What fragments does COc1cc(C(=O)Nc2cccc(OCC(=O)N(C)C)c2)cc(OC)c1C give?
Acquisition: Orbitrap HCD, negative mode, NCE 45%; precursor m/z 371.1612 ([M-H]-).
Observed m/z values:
41.9981 4
61.9880 4
109.0289 2
134.0242 100
136.0524 7
227.0706 7
242.0815 2
255.0529 2
269.0685 2
284.0925 18
285.1002 2
